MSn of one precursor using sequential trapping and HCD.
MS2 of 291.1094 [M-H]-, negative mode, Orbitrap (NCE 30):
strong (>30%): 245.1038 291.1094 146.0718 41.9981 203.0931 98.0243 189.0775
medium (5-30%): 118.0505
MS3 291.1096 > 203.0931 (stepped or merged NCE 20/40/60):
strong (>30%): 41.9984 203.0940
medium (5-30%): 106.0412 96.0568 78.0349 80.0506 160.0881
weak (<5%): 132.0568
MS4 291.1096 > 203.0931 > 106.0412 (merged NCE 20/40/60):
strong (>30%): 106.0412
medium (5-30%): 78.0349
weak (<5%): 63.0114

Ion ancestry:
C13H15N4O4- -(C3H4O3)-> C10H11N4O-
Determine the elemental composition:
C13H16N4O4
Structure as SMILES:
Cc1cc2ncc(C(=O)NCC(C)(O)C(=O)O)c(C)n2n1
